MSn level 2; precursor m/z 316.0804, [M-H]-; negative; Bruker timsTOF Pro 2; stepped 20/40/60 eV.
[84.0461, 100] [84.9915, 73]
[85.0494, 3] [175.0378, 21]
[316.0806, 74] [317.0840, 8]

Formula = C14H14F3NO4
Fragments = 175.0378 C8H6F3O-, 84.9915 CF3O-, 84.0461 C4H6NO-
Groups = carboxylic acid; amide; benzene ring; trifluoromethyl
Smiles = O=C(O)C1(C(=O)NCCc2ccccc2OC(F)(F)F)CC1
